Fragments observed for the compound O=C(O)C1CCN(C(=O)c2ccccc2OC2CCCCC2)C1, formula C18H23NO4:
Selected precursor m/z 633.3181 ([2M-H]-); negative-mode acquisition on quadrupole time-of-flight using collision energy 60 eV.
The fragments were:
93.0331, 14
95.0499, 2
136.0395, 7
190.0864, 100
191.0965, 3
272.1657, 16
316.1542, 44
